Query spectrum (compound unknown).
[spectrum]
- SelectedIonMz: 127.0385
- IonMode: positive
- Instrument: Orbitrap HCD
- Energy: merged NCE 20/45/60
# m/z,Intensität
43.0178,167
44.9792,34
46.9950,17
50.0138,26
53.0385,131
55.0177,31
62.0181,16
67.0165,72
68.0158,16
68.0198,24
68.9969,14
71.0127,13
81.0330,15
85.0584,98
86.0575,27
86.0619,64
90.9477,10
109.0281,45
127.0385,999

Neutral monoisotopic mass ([M+H]+): 127.0385 - 1.0073 = 126.0312 Da
Even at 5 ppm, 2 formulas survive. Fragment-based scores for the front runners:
C4H8F2S -2.0 ppm, 8%
C6H6O3 -3.7 ppm, 51%
Note: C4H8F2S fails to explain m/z 109.0281, but C6H6O3 accounts for it as C6H5O2+.
Since C6H6O3 explains more fragment intensity than any rival, it was chosen (-3.7 ppm, RDBE 4).
Explaining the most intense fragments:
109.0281 C6H5O2+, loss of water (H2O)
53.0385 C4H5+, loss of C2H2O3
Which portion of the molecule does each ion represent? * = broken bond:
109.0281 *c1c(C)occc1=O
On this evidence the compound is MALTOL (C6H6O3), SMILES Cc1occc(=O)c1O.
What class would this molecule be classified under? Pyrans / Pyranones and derivatives
